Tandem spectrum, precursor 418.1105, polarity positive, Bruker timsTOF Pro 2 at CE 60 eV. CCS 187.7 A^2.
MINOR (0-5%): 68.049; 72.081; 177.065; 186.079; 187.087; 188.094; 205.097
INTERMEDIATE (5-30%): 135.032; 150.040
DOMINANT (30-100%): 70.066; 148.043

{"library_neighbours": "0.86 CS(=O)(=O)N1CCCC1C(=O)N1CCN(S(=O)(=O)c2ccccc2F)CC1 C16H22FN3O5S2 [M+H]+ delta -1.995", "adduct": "[M+H]+", "neutral_mass": "417.1028", "formula": "C16H23N3O6S2", "fragments": "187.087 C11H11N2O+, 148.043 C5H10NO2S+, 135.032 C7H5NO2+, 70.066 C4H8N+", "groups": "amide, phenol, sulfonamide, benzene ring, pyrrolidine", "smiles": "CS(=O)(=O)N1CCCC1C(=O)Nc1cc(S(=O)(=O)N2CCCC2)ccc1O", "name": "N-[2-hydroxy-5-(pyrrolidine-1-sulfonyl)phenyl]-1-methanesulfonylpyrrolidine-2-carboxamide"}
